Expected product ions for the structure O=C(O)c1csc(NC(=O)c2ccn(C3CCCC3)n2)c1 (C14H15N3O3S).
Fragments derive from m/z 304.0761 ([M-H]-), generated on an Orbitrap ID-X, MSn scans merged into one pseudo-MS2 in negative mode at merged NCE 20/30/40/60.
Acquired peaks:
41.9984	2
56.9802	60
63.0114	4
64.0192	4
65.9984	3
67.0301	3
80.9802	13
96.9992	3
135.0925	5
202.0985	11
226.0985	30
260.0863	100
304.0764	5
